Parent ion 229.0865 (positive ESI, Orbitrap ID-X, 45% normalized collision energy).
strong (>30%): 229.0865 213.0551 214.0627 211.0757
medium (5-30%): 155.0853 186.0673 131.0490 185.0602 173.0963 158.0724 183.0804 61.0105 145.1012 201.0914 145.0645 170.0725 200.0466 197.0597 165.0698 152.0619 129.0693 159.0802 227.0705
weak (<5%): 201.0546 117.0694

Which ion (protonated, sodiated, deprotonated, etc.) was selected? [M+H]+. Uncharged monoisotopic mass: 228.0786. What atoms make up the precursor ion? C14H13O3+. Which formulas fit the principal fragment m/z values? 214.0627 C13H10O3+, 213.0551 C13H9O3+, 211.0757 C14H11O2+, 186.0673 C12H10O2+, 155.0853 C12H11+. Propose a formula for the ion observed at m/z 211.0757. C14H11O2+. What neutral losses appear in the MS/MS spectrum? CH3 (a methyl radical) to 214.0627; H2O (water) to 211.0757. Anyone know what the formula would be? C14H12O3. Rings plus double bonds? 9. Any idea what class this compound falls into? Phenylpropanoids and polyketides > Coumarins and derivatives. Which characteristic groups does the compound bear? benzene ring. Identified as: Xanthyletin. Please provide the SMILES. CC1(C)C=Cc2cc3ccc(=O)oc3cc2O1. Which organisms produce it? Citrus maxima, Zanthoxylum ailanthoides, Pleiospermium alatum, Clausena excavata and others.
